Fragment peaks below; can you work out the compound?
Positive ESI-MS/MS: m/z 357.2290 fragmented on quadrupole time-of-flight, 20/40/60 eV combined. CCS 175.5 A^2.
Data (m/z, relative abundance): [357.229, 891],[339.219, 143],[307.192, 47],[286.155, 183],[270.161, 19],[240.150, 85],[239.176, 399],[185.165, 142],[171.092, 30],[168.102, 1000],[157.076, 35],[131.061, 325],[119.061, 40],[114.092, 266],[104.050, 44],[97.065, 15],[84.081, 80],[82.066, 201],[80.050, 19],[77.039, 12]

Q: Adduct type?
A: [M+H]+
Q: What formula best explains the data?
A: C20H28N4O2
Q: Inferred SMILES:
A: COC1CC(CN2CCCC2)N(C(=O)CCn2cnc3ccccc32)C1
Q: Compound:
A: 3-(1H-1,3-benzodiazol-1-yl)-1-[(2S,4S)-4-methoxy-2-[(pyrrolidin-1-yl)methyl]pyrrolidin-1-yl]propan-1-one
